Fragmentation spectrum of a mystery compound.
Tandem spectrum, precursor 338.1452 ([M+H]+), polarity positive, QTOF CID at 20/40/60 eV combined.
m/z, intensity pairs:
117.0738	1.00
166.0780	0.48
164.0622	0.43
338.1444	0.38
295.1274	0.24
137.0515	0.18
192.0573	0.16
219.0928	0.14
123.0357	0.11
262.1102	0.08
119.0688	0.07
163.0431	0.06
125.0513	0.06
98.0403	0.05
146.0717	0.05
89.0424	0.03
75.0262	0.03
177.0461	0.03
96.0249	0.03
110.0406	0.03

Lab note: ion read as [M+H]+, so M = 338.1452 - 1.0073 = 337.1379 Da.
47 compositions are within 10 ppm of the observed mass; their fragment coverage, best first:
C15H20FN5OS +2.0 ppm, 98%
C10H15F4N9 -2.2 ppm, 91%
C10H23N7O2S2 +7.3 ppm, 90%
Assigning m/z 89.0424 as C4H9S+ works for C15H20FN5OS; the same peak has no subformula in C10H15F4N9.
Selected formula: C15H20FN5OS (error +2.0 ppm, RDBE 8).
Fragment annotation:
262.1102 C12H13FN5O+, loss of C3H8S
163.0431 C7H4FN4+, loss of C8H17NOS
117.0738 C6H13S+, loss of C9H8FN5O
110.0406 C6H5FN+, loss of C9H16N4OS
89.0424 C4H9S+, loss of C11H12FN5O
75.0262 C3H7S+, loss of C12H14FN5O
Which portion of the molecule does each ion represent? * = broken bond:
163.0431 *c1cc(-n2nnnc2*)ccc1F
117.0738 *C(SCC)C(C)C
110.0406 *Nc1cc(*)ccc1F
89.0424 *SC(*)C(C)C
Pretty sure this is CCSC(C(=O)Nc1cc(-n2nnnc2C)ccc1F)C(C)C - formula checks out as C15H20FN5OS.
